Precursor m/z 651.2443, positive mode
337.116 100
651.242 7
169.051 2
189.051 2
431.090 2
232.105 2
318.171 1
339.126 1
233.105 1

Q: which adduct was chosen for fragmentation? [2M+Na]+. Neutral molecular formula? C17H18N2O4. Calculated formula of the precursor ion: C34H36N4NaO8+. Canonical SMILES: O=C(NC1CCCC(C(=O)O)C1)c1cc2ccccc2c(=O)[nH]1. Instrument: Bruker timsTOF Pro 2. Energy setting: stepped 20/40/60 eV. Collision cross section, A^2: 234.0.
